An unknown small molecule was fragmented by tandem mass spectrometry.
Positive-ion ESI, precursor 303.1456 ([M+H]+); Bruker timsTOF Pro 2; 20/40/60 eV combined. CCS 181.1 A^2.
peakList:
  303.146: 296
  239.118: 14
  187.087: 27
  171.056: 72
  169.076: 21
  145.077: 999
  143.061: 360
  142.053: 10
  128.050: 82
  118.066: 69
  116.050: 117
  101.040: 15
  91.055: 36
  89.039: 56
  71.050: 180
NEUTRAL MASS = 302.1379
FRAGMENTS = 143.061 C9H7N2+; 128.050 C9H6N+; 118.066 C8H8N+; 116.050 C8H6N+; 71.050 C4H7O+
FORMULA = C15H18N4O3
RDBE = 9
SMILES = O=C(CC1CCCO1)Nc1ccc(-n2cc(CO)nn2)cc1
NAME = N-{4-[4-(hydroxymethyl)-1H-1,2,3-triazol-1-yl]phenyl}-2-(oxolan-2-yl)acetamide
